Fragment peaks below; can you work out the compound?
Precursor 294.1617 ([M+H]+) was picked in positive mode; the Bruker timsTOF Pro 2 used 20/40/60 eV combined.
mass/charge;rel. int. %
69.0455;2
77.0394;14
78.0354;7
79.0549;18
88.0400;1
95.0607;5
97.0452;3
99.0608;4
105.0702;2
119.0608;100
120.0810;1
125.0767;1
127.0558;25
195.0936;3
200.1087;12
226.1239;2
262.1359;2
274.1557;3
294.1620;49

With [M+H]+ as the ion type, we get M = 294.1617 - 1.0073 = 293.1544.
15 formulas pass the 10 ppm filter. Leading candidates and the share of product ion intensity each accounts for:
C15H20FN3O2 +1.6 ppm, 100%
C13H25FNO3P -4.0 ppm, 96%
C18H19N3O +5.5 ppm, 94%
C15H23N3OS -6.0 ppm, 94%
Checked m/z 69.0455 again - fits C3H5N2+ under C15H20FN3O2, nothing fits under C13H25FNO3P.
Fragment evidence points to C15H20FN3O2; deviation +1.6 ppm, 7 rings plus double bonds.
Can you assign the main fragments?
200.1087 C10H15FNO2+, loss of C5H6N2
127.0558 C7H8FO+, loss of C8H13N3O
119.0608 C7H7N2+, loss of C8H14FNO2
99.0608 C6H8F+, loss of C9H13N3O2
95.0607 C5H7N2+, loss of C10H14FNO2
Here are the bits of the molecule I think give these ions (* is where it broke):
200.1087 *C(CN(*)C(=O)C(F)=C1CCCC1)OC
127.0558 *C(=O)C(F)=C1CCCC1
99.0608 *C(F)=C1CCCC1
95.0607 *CC(*)c1ncc[nH]1
Matched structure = 2-cyclopentylidene-2-fluoro-1-[(4R)-2-(1H-imidazol-2-yl)-4-methoxypyrrolidin-1-yl]ethan-1-one, C15H20FN3O2, COC1CC(c2ncc[nH]2)N(C(=O)C(F)=C2CCCC2)C1
